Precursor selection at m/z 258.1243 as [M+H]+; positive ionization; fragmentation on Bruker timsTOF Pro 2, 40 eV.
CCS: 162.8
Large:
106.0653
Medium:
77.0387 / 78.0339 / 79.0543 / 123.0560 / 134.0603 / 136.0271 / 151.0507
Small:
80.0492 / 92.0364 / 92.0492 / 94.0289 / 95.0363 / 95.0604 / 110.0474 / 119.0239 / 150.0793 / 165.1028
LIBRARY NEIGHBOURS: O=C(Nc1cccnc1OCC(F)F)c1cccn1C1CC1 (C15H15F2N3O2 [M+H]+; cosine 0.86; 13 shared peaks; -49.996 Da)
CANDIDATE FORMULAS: C6H17ClFN7O (+1.2 ppm), C9H18F3N3S (-1.3 ppm), C11H16FN3O3 (-2.1 ppm), C14H15N3O2 (+2.3 ppm), C6H20ClN7S (-7.5 ppm); 16 CHNOPSFCl formulas within 10 ppm
FORMULA: C14H15N3O2
FRAGMENTS: 151.0507 C7H7N2O2+, 136.0271 C6H4N2O2+, 134.0603 C8H8NO+, 123.0560 C6H7N2O+, 106.0653 C7H8N+, 95.0363 C5H5NO+, 78.0339 C5H4N+, 77.0387 C6H5+
SMILES: COc1ncccc1NC(=O)c1cccn1C1CC1
